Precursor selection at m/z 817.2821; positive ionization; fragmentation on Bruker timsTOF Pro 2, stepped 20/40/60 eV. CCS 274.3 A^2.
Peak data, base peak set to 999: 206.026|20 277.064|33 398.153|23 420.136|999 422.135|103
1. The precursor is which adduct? [2M+Na]+
2. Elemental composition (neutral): C21H23N3O3S
